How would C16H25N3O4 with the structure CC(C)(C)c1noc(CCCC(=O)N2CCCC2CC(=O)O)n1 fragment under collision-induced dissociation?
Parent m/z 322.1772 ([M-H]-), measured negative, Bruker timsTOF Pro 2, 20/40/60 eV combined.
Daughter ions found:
```text
322.1769, Intensität 0.88 = C16H24N3O4-
278.1872, Intensität 0.80 = C15H24N3O2-
151.0879, Intensität 0.02 = C8H11N2O-
139.0876, Intensität 0.02 = C7H11N2O-
128.0708, Intensität 1.00 = C6H10NO2-
126.0918, Intensität 0.34 = C7H12NO-
82.0652, Intensität 0.02 = C5H8N-
```
CCS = 196.8
